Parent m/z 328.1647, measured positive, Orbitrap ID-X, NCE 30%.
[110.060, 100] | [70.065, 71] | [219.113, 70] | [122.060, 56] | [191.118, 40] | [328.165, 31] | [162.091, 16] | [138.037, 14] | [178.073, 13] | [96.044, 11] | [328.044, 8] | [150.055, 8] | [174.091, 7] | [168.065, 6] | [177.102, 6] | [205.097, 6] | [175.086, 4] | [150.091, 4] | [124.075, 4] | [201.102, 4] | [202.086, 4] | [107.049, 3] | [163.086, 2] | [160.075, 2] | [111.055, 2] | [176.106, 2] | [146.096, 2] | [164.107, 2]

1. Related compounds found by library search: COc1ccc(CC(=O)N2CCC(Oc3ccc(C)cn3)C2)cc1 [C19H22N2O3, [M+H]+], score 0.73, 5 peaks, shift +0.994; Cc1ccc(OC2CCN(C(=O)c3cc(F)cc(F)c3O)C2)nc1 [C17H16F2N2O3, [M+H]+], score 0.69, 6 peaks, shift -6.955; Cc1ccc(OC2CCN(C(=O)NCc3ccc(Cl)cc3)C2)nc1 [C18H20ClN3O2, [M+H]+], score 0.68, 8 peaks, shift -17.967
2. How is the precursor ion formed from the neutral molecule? [M+H]+
3. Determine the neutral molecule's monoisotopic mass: 327.1583
4. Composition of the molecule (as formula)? C18H21N3O3
5. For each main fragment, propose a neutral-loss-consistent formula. 219.113 C12H15N2O2+; 191.118 C11H15N2O+; 122.060 C7H8NO+; 110.060 C6H8NO+; 70.065 C4H8N+
6. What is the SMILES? Cc1ccc(OC2CCN(C(=O)c3noc4c3CCCC4)C2)nc1
